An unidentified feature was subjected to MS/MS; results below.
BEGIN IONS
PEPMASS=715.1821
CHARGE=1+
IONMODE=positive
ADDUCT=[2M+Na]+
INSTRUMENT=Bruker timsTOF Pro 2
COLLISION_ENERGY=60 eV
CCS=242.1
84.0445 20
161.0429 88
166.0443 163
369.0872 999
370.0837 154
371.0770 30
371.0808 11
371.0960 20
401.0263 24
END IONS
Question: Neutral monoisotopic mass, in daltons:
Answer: 346.0963
Question: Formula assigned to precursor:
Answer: C30H34F6N4NaO4S2+
Question: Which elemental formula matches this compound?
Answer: C15H17F3N2O2S
Question: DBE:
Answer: 7
Question: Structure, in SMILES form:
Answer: CC(NC(=O)NCCC(O)C(F)(F)F)c1csc2ccccc12
Question: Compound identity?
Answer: 1-[1-(1-benzothiophen-3-yl)ethyl]-3-(4,4,4-trifluoro-3-hydroxybutyl)urea
